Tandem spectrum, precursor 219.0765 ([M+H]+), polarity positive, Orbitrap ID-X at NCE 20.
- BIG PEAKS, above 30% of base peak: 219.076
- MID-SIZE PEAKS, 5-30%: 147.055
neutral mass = 218.0691
candidate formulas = C11H10N2O3 (+0.4 ppm), C9H12F2N2S (+1.4 ppm), C8H14ClF3O (+3.2 ppm), C7H14F3O2P (+4.0 ppm); 7 CHNOPSFCl formulas within 5 ppm
formula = C11H10N2O3
fragments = 147.055 C8H7N2O+
smiles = O=C(O)CCn1cnc2ccccc2c1=O
